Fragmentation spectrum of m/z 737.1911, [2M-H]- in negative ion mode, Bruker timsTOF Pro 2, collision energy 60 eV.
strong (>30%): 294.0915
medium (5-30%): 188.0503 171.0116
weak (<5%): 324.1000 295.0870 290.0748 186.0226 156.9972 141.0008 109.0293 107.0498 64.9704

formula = C15H19N3O6S
smiles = c1(S(=O)(=O)NCc2cc(C)nn2C)cc(OC)c(OC)c(C(=O)O)c1
